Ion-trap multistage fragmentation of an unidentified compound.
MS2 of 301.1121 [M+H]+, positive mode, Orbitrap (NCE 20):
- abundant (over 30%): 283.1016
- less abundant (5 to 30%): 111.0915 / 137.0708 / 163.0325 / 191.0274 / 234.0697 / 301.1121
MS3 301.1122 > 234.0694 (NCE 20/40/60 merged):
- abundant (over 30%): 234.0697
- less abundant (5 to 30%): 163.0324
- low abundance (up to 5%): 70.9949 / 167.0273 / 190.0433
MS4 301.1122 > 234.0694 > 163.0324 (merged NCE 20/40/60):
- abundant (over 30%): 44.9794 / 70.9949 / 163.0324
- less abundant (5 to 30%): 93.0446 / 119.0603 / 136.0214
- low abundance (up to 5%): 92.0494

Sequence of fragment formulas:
C15H17N4OS+ -(C4H5N)-> C11H12N3OS+ -(C3H5NO)-> C8H7N2S+
{"formula": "C15H16N4OS", "smiles": "O=C(Cc1csc(-n2cccc2)n1)NCCn1cccc1"}
